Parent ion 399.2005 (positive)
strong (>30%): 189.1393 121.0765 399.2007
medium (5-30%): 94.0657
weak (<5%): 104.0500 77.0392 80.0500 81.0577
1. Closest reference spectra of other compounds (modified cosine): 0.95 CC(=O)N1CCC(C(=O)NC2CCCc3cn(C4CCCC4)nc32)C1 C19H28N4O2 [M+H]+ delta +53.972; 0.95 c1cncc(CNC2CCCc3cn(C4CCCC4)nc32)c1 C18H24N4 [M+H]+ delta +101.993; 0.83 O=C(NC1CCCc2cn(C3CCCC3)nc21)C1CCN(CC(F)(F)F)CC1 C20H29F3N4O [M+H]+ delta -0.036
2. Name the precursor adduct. [M+H]+
3. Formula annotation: C19H25F3N4O2
4. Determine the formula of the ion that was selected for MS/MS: C19H26F3N4O2+
5. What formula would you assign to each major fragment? 121.0765 C7H9N2+, 94.0657 C6H8N+
6. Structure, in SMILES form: O=C(NC1CCCc2cn(C3CCCC3)nc21)C1CC(=O)N(CC(F)(F)F)C1
7. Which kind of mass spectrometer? Bruker timsTOF Pro 2
8. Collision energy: stepped 20/40/60 eV
9. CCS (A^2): 187.3
